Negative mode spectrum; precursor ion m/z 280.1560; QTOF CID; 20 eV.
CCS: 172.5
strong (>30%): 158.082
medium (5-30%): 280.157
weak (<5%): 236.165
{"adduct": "[M-H]-", "neutral_mass": "281.1627", "candidate_formulas": "C15H23NO4 (+2.0 ppm), C10H24ClN5O2 (+5.1 ppm), C15H24ClN3 (-9.2 ppm); 13 CHNOPSFCl formulas within 10 ppm", "formula": "C15H23NO4", "fragments": "158.082 C7H12NO3-", "groups": "carboxylic acid, amide", "smiles": "C1C=C(CC(=O)N(CC(=O)O)C2CCOCC2)CCC1"}
